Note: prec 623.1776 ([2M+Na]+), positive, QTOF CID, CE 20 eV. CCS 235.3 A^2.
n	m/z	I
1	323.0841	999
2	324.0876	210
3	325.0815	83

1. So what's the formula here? C13H17FN2O3S
2. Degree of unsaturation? 6
